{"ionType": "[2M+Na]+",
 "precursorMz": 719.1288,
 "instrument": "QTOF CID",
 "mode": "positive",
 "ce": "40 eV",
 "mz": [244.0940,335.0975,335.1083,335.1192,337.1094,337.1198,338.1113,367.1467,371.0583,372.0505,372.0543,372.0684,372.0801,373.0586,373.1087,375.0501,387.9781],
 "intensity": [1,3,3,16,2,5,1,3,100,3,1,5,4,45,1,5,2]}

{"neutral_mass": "348.0699", "formula": "C17H17ClN2O2S"}
